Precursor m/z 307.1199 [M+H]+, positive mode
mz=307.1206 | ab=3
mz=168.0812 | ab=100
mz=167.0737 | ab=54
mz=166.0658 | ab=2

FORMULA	C17H14N4O2
GROUPS	amide; benzene ring; pyridine
SMILES	O=C(NC(c1ccccc1)c1ccccn1)c1ccc(=O)[nH]n1
INSTRUMENT	Bruker timsTOF Pro 2
COLLISION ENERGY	20/40/60 eV combined
CCS	174.0
